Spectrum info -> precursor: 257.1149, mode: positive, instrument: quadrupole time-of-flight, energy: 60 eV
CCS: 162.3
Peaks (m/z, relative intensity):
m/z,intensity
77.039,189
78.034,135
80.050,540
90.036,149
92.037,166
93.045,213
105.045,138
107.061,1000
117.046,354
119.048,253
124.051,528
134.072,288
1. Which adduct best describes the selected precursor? [M+H]+
2. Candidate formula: C12H12N6O
3. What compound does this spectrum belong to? 1-methyl-6-[2-(1-methyl-1H-pyrazol-3-yl)ethenyl]-1H,4H,5H-pyrazolo[3,4-d]pyrimidin-4-one
4. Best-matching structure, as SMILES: Cn1ccc(C=Cc2nc3c(cnn3C)c(=O)[nH]2)n1
